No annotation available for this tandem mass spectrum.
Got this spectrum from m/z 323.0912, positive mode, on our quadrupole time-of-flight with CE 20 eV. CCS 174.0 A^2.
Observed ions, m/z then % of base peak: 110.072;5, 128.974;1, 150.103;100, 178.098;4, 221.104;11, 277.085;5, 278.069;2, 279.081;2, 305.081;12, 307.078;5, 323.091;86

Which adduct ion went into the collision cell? [M+H]+. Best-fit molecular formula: C14H15ClN4O3. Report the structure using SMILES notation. n1(C)ccc(N2CCCC(NC(=O)c3ccc(Cl)o3)C2=O)n1.
